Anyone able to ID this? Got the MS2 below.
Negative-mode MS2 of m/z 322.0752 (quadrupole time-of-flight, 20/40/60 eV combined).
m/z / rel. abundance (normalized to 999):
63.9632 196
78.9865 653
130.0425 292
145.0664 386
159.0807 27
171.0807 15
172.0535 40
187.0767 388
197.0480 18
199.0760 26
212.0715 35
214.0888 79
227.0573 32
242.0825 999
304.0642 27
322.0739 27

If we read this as [M-H]-, the neutral should be 322.0752 + 1.0073 = 323.0825 Da.
The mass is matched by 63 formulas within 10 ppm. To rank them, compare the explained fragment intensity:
C15H17NO5S -0.8 ppm, 100%
C10H18ClN5O3S +1.8 ppm, 100%
C9H18N5O4PS +2.4 ppm, 100%
Tied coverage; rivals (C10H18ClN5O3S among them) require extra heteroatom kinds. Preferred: C15H17NO5S, -0.8 ppm, RDBE 8.
Formulas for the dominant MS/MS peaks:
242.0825 C14H12NO3-, loss of CH4O2S
214.0888 C13H12NO2-, loss of C2H4O3S
212.0715 C13H10NO2-, loss of C2H6O3S
187.0767 C12H11O2-, loss of C3H5NO3S
172.0535 C11H8O2-, loss of C4H8NO3S
145.0664 C10H9O-, loss of C5H7NO4S
130.0425 C9H6O-, loss of C6H10NO4S
78.9865 CH3O2S-, loss of C14H13NO3
63.9632 O2S-, loss of C15H16NO3
Each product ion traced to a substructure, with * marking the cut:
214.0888 *CC(*)NC(=O)c1coc2ccc(CC)cc12
212.0715 *CC(*)NC(=O)c1coc2ccc(CC)cc12
172.0535 *C(=O)c1coc2ccc(CC)cc12
145.0664 *c1coc2ccc(CC)cc12
Identified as CCc1ccc2occ(C(=O)NC3CS(=O)(=O)CC3O)c2c1 (molecular formula C15H17NO5S).
